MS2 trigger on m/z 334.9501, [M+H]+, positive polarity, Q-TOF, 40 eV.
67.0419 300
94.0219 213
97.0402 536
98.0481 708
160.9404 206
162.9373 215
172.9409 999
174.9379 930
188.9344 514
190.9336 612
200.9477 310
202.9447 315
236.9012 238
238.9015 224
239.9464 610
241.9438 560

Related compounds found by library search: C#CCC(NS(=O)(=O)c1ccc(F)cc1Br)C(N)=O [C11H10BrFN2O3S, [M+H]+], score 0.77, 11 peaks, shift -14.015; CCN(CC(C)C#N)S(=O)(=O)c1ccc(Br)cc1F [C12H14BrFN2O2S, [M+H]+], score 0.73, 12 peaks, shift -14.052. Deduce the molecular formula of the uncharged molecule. C10H8BrFN2O3S. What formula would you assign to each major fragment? 236.9012 C6H3BrFO2S+, 172.9409 C6H3BrF+, 98.0481 C4H6N2O+, 97.0402 C4H5N2O+, 94.0219 C6H3F+. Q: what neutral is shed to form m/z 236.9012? C4H6N2O. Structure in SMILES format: Cc1cc(NS(=O)(=O)c2c(F)cccc2Br)no1.
